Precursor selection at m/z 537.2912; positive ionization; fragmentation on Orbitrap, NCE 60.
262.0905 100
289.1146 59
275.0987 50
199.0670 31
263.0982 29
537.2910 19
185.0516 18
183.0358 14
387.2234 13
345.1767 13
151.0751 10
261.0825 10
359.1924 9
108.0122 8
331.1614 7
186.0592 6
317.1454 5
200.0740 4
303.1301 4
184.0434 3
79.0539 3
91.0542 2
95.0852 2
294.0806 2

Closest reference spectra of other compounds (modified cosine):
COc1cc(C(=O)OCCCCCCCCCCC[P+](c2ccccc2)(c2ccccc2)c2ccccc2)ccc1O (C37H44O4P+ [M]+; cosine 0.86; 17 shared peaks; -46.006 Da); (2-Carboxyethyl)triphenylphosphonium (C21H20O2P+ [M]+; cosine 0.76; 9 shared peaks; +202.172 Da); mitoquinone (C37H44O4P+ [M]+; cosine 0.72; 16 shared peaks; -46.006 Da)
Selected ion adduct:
[M]+
What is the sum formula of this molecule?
C36H42O2P+
Identify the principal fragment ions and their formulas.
289.1146 C20H18P+; 275.0987 C19H16P+; 263.0982 C18H16P+; 262.0905 C18H15P+; 199.0670 C13H12P+
Propose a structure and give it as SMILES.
CC1=C(C)C(=O)C(CCCCCCCCCC[P+](c2ccccc2)(c2ccccc2)c2ccccc2)=CC1=O
Record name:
SKQ-1 ion
